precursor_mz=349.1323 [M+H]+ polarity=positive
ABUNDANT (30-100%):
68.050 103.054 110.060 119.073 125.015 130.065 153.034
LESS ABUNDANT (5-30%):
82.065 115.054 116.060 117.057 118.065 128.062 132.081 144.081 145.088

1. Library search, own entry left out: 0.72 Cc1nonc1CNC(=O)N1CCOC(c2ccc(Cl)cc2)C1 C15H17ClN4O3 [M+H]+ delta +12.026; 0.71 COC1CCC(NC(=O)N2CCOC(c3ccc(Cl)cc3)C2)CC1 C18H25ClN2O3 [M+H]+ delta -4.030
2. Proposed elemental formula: C18H21ClN2O3
3. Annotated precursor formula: C18H22ClN2O3+
4. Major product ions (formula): 130.065 C9H8N+; 119.073 C8H9N+; 110.060 C6H8NO+; 103.054 C8H7+; 68.050 C4H6N+
5. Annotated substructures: amide; benzene ring; morpholine; aryl chloride
6. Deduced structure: Cc1noc(C)c1CCC(=O)N1CCOC(c2ccc(Cl)cc2)C1
7. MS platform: Bruker timsTOF Pro 2
8. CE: 60 eV
9. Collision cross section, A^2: 178.2
